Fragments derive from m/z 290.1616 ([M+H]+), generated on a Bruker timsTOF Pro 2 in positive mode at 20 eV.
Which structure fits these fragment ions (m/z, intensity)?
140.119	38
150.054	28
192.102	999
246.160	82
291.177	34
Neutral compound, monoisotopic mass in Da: 289.1539
Formulas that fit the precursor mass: C14H19N5O2 (+1.6 ppm), C14H27NOS2 (+3.2 ppm), C13H24ClN3O2 (-4.8 ppm), C9H19F4N5O (+6.1 ppm), C8H21F2N5O4 (-6.4 ppm); 11 CHNOPSFCl formulas within 10 ppm
From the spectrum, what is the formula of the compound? C14H19N5O2
Key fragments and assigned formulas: 192.102 C11H14NO2+
Compute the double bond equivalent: 8
In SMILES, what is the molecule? Cc1cc(C(=O)NCc2nnc[nH]2)c(C)n1C1CCOC1
